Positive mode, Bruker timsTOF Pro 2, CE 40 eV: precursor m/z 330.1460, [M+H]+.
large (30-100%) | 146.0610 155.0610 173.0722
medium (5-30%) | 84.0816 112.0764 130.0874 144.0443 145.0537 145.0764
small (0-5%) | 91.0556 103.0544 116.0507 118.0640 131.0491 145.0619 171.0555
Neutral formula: C17H19N3O4
Can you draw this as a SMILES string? Cn1nc(CC(=O)N2CCC(C)(C(=O)O)C2)c2ccccc2c1=O
